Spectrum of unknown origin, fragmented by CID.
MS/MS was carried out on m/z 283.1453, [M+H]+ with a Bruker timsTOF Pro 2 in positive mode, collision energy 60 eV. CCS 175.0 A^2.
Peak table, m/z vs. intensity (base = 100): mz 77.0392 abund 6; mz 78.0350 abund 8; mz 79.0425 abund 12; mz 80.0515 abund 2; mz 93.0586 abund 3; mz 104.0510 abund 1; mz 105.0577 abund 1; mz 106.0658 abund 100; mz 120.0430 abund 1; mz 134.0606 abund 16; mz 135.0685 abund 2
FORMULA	C17H18N2O2
GROUPS	amide, methoxy, benzene ring, pyridine
SMILES	COc1ccc2c(c1)CCN2C(=O)C(C)c1cccnc1
NAME	1-(5-methoxy-2,3-dihydro-1H-indol-1-yl)-2-(pyridin-3-yl)propan-1-one
